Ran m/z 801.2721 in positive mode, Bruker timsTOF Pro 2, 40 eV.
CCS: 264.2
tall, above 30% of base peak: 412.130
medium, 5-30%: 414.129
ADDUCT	[2M+Na]+
NEUTRAL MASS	389.1409
FORMULA	C19H23N3O4S
PRECURSOR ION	C38H46N6NaO8S2+
